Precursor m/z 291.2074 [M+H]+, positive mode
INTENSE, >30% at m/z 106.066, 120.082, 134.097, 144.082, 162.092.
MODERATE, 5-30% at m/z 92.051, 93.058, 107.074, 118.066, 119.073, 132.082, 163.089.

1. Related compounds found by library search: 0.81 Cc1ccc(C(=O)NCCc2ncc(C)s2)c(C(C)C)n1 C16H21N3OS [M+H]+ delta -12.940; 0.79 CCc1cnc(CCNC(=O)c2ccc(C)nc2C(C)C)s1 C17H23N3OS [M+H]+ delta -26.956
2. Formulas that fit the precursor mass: C10H26N8S (0.0 ppm), C14H27FN2O3 (-1.5 ppm), C17H26N2O2 (+2.4 ppm), C12H27ClN6 (+5.3 ppm), C14H30N2O2S (-9.2 ppm); 8 CHNOPSFCl formulas within 10 ppm
3. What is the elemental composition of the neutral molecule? C17H26N2O2
4. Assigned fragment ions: 162.092 C10H12NO+; 144.082 C10H10N+; 134.097 C9H12N+; 120.082 C8H10N+; 106.066 C7H8N+
5. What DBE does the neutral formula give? 6
6. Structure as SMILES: COC1(C(C)NC(=O)c2ccc(C)nc2C(C)C)CCC1
7. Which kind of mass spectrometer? Bruker timsTOF Pro 2
8. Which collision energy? 60 eV
9. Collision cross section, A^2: 176.7
